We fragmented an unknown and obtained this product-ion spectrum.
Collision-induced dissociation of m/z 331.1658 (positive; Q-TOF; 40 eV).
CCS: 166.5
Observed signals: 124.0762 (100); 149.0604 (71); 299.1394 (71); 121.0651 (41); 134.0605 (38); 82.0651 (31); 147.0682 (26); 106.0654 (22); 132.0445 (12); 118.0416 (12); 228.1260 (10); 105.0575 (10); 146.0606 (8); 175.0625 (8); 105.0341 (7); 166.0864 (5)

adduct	[M+H]+
neutral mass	330.1580
precursor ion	C18H23N2O4+
fragments	299.1394 C17H19N2O3+; 149.0604 C9H9O2+; 124.0762 C7H10NO+
neutral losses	CH4O (methanol) to 299.1394
formula	C18H22N2O4
rdbe	9
groups	ester, amide, methoxy, benzene ring
smiles	C(=O)(CC(C)c1c(C)noc1C)NCc1ccc(C(=O)OC)cc1
